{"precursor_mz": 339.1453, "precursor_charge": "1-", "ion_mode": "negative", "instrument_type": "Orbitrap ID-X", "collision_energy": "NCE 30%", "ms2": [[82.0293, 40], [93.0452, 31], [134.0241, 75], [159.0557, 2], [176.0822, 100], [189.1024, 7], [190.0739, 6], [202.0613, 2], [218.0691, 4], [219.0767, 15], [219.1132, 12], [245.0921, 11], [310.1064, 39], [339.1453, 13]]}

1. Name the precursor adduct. [M-H]-
2. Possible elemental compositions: C11H17FN10O2 (+1.7 ppm), C15H26F2O4S (+1.7 ppm), C10H21F5N4O3 (-2.4 ppm), C18H20N4O3 (-2.8 ppm), C15H29FO3S2 (-4.8 ppm); 26 CHNOPSFCl formulas within 5 ppm
3. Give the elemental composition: C18H20N4O3
4. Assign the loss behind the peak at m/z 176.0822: C9H9NO2
5. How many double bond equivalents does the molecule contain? 11
6. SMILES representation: c1(NC(=O)N2CCN(c3cccnc3)C(=O)C2)ccc(OCC)cc1
